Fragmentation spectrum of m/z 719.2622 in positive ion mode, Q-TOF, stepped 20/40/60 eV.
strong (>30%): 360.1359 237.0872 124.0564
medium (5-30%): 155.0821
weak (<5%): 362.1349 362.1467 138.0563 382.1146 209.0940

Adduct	[2M+H]+
Formula	C18H18FN3O4
Fragments	360.1359 C18H19FN3O4+; 237.0872 C11H13N2O4+
Rdbe	11
Smiles	O=C(C1CC(=O)N(c2ccccc2F)C1)N1CC(c2cc(CO)on2)C1
